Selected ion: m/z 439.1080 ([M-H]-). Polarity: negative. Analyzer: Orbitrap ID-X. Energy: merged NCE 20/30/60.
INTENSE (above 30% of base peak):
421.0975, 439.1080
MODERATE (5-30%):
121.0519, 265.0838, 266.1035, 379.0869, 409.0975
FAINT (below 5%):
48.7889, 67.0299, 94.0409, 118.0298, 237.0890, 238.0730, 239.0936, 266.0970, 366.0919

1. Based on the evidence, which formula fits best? C21H18ClFN6O2
2. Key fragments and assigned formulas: 421.0975 C21H15ClFN6O-; 409.0975 C20H15ClFN6O-; 379.0869 C19H13ClFN6-; 266.1035 C14H12N5O-; 265.0838 C13H9N6O-; 238.0730 C12H8N5O-; 237.0890 C12H9N6-
3. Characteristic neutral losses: H2O (water) to 421.0975, CH2O (formaldehyde) to 409.0975
4. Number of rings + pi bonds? 15
5. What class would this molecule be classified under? Organoheterocyclic compounds > Diazines > Pyrimidines and pyrimidine derivatives
6. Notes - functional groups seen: alcohol, benzene ring, pyridine, pyrazole, pyrimidine, aryl fluoride, aryl chloride
7. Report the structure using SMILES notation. Cn1nccc1Nc1nccc(-c2ccn(C(CO)c3ccc(Cl)c(F)c3)c(=O)c2)n1
8. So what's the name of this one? Ravoxertinib
